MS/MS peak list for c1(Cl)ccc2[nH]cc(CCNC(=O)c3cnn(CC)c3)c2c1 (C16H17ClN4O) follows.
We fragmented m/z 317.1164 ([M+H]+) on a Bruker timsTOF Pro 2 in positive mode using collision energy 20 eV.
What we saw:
95.024	5	C4H3N2O+
123.056	100	C6H7N2O+
178.042	17	C10H9ClN+
300.091	3	C16H15ClN3O+
317.117	8	C16H18ClN4O+
